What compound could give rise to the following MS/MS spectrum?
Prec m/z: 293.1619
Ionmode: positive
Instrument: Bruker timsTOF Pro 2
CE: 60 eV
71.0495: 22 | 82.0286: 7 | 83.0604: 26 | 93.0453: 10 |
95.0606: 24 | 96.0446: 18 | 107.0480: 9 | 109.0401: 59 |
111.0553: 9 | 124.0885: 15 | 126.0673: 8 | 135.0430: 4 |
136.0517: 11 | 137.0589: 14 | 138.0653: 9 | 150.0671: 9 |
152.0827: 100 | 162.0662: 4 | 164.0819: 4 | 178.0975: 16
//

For [M+H]+ the neutral molecule weighs 293.1619 - 1.0073 = 292.1546.
The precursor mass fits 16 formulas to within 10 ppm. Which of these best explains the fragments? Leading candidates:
C12H25N2O4P -2.0 ppm, 75%
C14H20N4O3 +3.7 ppm, 100%
C12H17FN8 -4.8 ppm, 66%
C8H21N8O2P +7.2 ppm, 98%
C9H18F2N8O -8.7 ppm, 88%
Coverage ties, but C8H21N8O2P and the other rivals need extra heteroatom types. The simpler C14H20N4O3 is right (+3.7 ppm; RDBE 7).
Sub-formulas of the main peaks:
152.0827 C7H10N3O+, loss of C7H11NO2
109.0401 C5H5N2O+, loss of C9H16N2O2
95.0606 C5H7N2+, loss of C9H14N2O3
83.0604 C4H7N2+, loss of C10H14N2O3
71.0495 C4H7O+, loss of C10H14N4O2
Suggested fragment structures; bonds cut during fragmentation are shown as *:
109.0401 *c1nccc(OC)n1
83.0604 *N1CCN(*)CC1
71.0495 *C1CCCO1
The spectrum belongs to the C14H20N4O3 compound C1COC(C(=O)N2CCN(c3nccc(OC)n3)CC2)C1.
